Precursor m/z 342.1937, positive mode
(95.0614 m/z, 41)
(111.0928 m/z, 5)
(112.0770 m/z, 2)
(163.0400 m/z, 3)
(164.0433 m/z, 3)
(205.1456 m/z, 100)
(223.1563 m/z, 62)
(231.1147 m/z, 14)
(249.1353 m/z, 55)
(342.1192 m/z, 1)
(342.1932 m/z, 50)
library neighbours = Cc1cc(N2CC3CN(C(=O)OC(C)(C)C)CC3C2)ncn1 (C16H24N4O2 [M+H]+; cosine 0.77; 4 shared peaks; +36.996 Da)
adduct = [M+H]+
candidate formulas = C13H26F3N5S (+0.9 ppm), C16H28N3O3P (-1.2 ppm), C9H25FN9O2P (+3.3 ppm), C18H23N5O2 (+3.7 ppm), C17H27NO6 (+7.6 ppm); 30 CHNOPSFCl formulas within 10 ppm
formula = C18H23N5O2
fragments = 249.1353 C12H17N4O2+, 223.1563 C11H19N4O+, 205.1456 C11H17N4+
name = N3-[(3-methyl-1H-pyrazol-5-yl)methyl]-N1-phenylpiperidine-1,3-dicarboxamide
smiles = Cc1cc(CNC(=O)C2CCCN(C(=O)Nc3ccccc3)C2)[nH]n1
instrument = Bruker timsTOF Pro 2
collision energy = 20 eV
ccs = 172.0
